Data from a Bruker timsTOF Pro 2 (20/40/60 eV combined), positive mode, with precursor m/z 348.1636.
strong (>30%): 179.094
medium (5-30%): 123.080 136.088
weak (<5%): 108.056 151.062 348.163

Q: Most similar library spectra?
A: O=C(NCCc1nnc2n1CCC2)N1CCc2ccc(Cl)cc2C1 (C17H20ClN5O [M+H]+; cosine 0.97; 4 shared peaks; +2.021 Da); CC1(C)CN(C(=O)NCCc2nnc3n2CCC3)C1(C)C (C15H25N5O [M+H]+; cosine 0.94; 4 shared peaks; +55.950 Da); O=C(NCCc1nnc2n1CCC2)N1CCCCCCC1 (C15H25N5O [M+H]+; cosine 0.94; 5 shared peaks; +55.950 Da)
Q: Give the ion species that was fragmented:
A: [M+H]+
Q: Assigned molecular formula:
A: C17H19F2N5O
Q: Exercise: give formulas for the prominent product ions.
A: 179.094 C8H11N4O+; 108.056 C5H6N3+
Q: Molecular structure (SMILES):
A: O=C(NCCc1nnc2n1CCC2)N1CCc2c(F)cc(F)cc2C1
